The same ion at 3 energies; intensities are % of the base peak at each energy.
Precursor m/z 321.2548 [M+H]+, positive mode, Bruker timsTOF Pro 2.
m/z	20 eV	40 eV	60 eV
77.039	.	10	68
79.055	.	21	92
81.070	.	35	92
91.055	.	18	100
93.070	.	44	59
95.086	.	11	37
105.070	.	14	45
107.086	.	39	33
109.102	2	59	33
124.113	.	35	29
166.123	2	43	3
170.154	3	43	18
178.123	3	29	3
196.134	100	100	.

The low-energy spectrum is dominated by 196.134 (C11H18NO2+), the high-energy spectrum by 91.055 (C7H7+).
Question: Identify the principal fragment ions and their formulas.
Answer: 196.134 C11H18NO2+, 178.123 C11H16NO+, 170.154 C10H20NO+, 166.123 C10H16NO+, 124.113 C8H14N+, 109.102 C8H13+, 107.086 C8H11+, 105.070 C8H9+
Question: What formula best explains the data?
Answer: C19H32N2O2
Question: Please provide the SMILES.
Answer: O=C(NCC1(C2CC2)CCC1)N1CCC(C2CCOCC2)CC1
